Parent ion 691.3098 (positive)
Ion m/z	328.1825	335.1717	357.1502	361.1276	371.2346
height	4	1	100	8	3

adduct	[2M+Na]+
formula	C17H20F2N4O
instrument	Bruker timsTOF Pro 2
collision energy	40 eV
ccs	251.0
